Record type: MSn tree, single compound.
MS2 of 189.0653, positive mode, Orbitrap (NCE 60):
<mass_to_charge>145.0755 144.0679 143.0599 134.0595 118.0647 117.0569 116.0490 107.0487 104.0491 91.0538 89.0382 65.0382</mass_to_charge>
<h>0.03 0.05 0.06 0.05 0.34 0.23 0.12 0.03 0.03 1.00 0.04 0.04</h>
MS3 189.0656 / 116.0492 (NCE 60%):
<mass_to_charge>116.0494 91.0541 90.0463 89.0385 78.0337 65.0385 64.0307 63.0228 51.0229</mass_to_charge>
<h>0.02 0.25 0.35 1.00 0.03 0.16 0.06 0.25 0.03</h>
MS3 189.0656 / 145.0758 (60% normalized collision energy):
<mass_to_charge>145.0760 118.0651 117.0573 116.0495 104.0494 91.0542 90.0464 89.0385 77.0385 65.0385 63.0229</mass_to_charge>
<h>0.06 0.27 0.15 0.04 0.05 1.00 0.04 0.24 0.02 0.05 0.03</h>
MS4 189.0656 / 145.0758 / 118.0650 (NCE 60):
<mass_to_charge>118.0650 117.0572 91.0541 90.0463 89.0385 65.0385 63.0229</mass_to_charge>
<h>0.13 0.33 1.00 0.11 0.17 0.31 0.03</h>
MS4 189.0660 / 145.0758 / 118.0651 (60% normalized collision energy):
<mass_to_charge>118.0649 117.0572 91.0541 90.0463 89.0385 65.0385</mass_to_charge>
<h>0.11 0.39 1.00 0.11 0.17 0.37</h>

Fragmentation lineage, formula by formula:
C10H9N2O2+, minus CO2 gives C9H9N2+, minus CHN gives C8H8N+
C10H9N2O2+, minus CO2 gives C9H9N2+, minus CHN gives C8H8N+
ADDUCT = [M+H]+
FORMULA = C10H8N2O2
SMILES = O=C(O)c1ccc(-c2cnc[nH]2)cc1
NAME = 4-(1H-Imidazol-4-yl)benzoic Acid
